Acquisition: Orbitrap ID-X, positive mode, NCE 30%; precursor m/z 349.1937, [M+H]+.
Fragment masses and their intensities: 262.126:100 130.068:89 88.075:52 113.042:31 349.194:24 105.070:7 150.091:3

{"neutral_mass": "348.1871", "precursor_ion": "C19H29N2O2S+", "formula": "C19H28N2O2S", "rdbe": "7", "smiles": "C1COCCN1C1(CNC(=O)Cc2cccc(C)c2)CCSCC1"}
